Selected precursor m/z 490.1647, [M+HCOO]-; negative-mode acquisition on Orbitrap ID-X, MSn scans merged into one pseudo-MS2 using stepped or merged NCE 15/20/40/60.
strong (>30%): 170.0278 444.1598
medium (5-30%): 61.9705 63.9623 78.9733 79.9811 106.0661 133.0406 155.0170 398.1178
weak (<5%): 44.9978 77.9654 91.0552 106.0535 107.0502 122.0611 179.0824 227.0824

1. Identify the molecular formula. C22H27N3O5S
2. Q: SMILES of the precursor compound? N(C(=O)C1CCN(S(=O)(=O)c2ccc(C)cc2)CC1)c1ccc(NC(=O)OCC)cc1
